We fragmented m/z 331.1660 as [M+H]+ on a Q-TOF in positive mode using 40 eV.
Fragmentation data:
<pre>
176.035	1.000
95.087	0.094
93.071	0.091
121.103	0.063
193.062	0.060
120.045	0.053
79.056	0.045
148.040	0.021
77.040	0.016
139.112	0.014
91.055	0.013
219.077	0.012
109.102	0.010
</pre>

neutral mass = 330.1580
formula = C18H22N2O4
rdbe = 9
groups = amide; benzene ring
smiles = Cn1c(=O)oc2c(C(=O)NC3CCOC4(CCCC4)C3)cccc21
